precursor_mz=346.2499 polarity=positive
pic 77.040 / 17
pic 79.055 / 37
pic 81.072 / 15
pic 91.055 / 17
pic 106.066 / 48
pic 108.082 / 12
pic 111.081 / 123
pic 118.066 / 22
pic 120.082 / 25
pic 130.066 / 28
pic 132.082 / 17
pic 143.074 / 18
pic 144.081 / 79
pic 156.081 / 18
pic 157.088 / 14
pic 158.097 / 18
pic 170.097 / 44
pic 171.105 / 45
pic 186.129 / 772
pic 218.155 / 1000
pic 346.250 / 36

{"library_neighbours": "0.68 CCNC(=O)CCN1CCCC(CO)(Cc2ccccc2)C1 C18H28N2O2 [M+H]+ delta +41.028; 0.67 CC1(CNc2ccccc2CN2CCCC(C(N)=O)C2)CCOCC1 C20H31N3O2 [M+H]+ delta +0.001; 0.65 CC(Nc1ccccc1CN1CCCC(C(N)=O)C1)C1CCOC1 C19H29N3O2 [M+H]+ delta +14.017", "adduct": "[M+H]+", "neutral_mass": "345.2416", "candidate_formulas": "C20H31N3O2 (+2.9 ppm), C10H29F2N9O2 (+4.0 ppm), C17H35N3O2S (-6.9 ppm); 14 CHNOPSFCl formulas within 10 ppm", "formula": "C20H31N3O2", "fragments": "218.155 C14H20NO+; 186.129 C13H16N+; 144.081 C10H10N+; 111.081 C7H11O+; 106.066 C7H8N+", "smiles": "COC1CCC(Nc2ccccc2CN2CCCC(C(N)=O)C2)CC1", "instrument": "Bruker timsTOF Pro 2", "collision_energy": "stepped 20/40/60 eV", "ccs": "181.9"}
